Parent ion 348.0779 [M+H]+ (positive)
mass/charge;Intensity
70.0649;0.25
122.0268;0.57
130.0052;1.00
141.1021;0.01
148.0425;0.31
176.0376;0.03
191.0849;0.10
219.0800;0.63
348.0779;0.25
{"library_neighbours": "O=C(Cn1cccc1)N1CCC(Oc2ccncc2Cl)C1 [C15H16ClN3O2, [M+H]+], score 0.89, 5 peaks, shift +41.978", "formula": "C13H18ClN3O4S", "fragments": "219.0800 C8H15N2O3S+; 191.0849 C7H15N2O2S+; 130.0052 C5H5ClNO+; 122.0268 C3H8NO2S+; 70.0649 C4H8N+", "diagnostic_ions": "70.0649 = pyrrolinium (proline/pyrrolidine immonium)", "groups": "amide, sulfonamide, pyridine, pyrrolidine, aryl chloride", "smiles": "CN(CC(=O)N1CCC(Oc2ccncc2Cl)C1)S(C)(=O)=O", "instrument": "Orbitrap ID-X", "collision_energy": "NCE 20%"}
